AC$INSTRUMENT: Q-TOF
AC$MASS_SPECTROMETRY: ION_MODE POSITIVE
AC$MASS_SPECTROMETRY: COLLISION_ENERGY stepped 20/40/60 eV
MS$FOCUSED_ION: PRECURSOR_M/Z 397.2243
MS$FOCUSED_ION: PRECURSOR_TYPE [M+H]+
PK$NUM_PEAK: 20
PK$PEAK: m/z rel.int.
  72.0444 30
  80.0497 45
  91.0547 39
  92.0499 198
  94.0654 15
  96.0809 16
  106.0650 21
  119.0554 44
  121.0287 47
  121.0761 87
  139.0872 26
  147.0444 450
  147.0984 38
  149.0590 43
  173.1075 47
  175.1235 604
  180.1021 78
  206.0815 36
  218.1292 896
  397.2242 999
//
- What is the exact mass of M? 396.2161
- Which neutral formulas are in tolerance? C20H33N2O4P (-1.9 ppm), C22H28N4O3 (+2.2 ppm), C18H34ClFN2O4 (-5.3 ppm), C15H25FN10O2 (+6.1 ppm), C16H33FN4O4S (-9.2 ppm); 63 CHNOPSFCl formulas within 10 ppm
- Give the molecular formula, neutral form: C22H28N4O3
- Peak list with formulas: 218.1292 C12H16N3O+; 175.1235 C11H15N2+; 147.0444 C9H7O2+
- Rings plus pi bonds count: 11
- Annotation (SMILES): CN(CC1COc2ccccc2O1)C(=O)NC1CCN(Cc2ccncc2)CC1
